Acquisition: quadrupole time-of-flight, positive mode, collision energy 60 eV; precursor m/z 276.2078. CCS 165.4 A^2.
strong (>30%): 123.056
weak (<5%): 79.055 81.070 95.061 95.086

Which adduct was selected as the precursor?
[M+H]+
Predicted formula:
C16H25N3O
Ring/double-bond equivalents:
6
Tentative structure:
Cc1[nH]nc(C(=O)N2CC3(CCCC3)C2C(C)C)c1C
